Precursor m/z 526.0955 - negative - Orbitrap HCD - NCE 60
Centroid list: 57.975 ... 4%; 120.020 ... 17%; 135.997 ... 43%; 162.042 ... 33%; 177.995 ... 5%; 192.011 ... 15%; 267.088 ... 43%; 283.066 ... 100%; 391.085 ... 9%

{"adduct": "[M+HCOO]-", "formula": "C23H20ClN5O3S", "groups": "amide, methoxy, thioether, benzene ring, pyrimidine, aryl chloride", "smiles": "COc1ccc(NC(=O)CSc2nc3nccnc3c(=O)n2Cc2ccc(C)cc2)cc1Cl"}
